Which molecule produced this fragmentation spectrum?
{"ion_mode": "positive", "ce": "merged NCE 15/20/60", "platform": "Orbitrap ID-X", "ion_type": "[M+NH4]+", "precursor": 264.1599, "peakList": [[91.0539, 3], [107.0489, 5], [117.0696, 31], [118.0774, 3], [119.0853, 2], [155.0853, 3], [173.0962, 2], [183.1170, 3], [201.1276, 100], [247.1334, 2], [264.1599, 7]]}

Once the [M+NH4]+ adduct is accounted for, M = 264.1599 - 18.0338 = 246.1261 Da.
Got 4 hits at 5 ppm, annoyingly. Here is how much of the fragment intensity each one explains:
C15H18O3 +2.0 ppm, 97%
C12H19FO4 -2.7 ppm, 1%
C13H20F2S +2.8 ppm, 1%
Top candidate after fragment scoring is C15H18O3 at +2.0 ppm with RDBE 7.
Main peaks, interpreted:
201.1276 C14H17O+, loss of CH5NO2
118.0774 C9H10+, loss of C6H12NO3
117.0696 C9H9+, loss of C6H13NO3
107.0489 C7H7O+, loss of C8H15NO2
The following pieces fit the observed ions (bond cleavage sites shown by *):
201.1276 *C(C)c1ccc(CC2CCCC2=O)cc1
118.0774 *Cc1ccc(C(*)C)cc1
117.0696 *Cc1ccc(C(*)C)cc1
So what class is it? Phenylpropanoic acids
The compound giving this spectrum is Loxoprofen, C15H18O3, SMILES CC(C(=O)O)c1ccc(CC2CCCC2=O)cc1.
